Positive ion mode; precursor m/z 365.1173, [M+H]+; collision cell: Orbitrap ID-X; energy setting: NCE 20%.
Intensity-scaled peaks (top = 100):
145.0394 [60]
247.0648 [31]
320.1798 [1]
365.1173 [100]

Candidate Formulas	C17H17F5O3 (+0.7 ppm), C18H16N6OS (-1.7 ppm), C10H18ClFN10S (-2.5 ppm), C20H16F4O2 (+3.8 ppm); 63 CHNOPSFCl formulas within 5 ppm
Formula	C18H16N6OS
Fragments	247.0648 C11H11N4OS+; 145.0394 C8H5N2O+
Name	1-{imidazo[1,2-a]pyridine-3-carbonyl}-4-{thieno[3,2-d]pyrimidin-4-yl}piperazine
Smiles	O=C(c1cnc2ccccn12)N1CCN(c2ncnc3ccsc23)CC1
